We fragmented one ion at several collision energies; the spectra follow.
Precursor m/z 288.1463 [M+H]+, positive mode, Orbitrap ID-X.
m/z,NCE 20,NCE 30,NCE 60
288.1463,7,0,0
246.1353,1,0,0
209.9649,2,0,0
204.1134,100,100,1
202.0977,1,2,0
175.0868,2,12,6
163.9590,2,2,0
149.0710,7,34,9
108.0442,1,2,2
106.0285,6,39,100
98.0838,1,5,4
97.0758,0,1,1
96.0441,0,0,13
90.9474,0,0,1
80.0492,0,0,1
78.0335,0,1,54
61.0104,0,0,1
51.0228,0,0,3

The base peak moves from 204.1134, C11H14N3O+, at the lowest energy to 106.0285, C6H4NO+, at the highest.
{"formula": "C14H17N5O2", "smiles": "Cc1nc(CN2CCN(C(=O)c3cccnc3)CC2)no1", "name": "1-[(5-methyl-1,2,4-oxadiazol-3-yl)methyl]-4-(pyridine-3-carbonyl)piperazine"}
